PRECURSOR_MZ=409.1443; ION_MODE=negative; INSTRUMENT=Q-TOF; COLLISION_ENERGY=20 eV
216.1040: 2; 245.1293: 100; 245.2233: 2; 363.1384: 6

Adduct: [M+HCOO]-
Formula: C18H24N2O4S
Precursor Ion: C19H25N2O6S-
Name: 1-(1,1-dioxo-1lambda6-thiolan-3-yl)-5-oxo-N-(1-phenylpropyl)pyrrolidine-3-carboxamide
Smiles: CCC(NC(=O)C1CC(=O)N(C2CCS(=O)(=O)C2)C1)c1ccccc1
